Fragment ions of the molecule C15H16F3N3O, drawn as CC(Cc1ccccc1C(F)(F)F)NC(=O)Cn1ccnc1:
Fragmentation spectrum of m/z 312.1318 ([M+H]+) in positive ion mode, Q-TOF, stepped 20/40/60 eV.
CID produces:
| m/z | rel. int. | ion |
|---|---|---|
| 69.045 | 21 | C3H5N2+ |
| 81.045 | 5 | C4H5N2+ |
| 82.052 | 3 | C4H6N2+ |
| 109.043 | 6 | C7H6F+ |
| 126.066 | 4 | C5H8N3O+ |
| 127.054 | 2 |  |
| 146.053 | 2 |  |
| 147.061 | 8 | C10H8F+ |
| 159.042 | 26 | C8H6F3+ |
| 164.087 | 4 | C10H11FN+ |
| 167.067 | 3 |  |
| 312.132 | 100 | C15H17F3N3O+ |
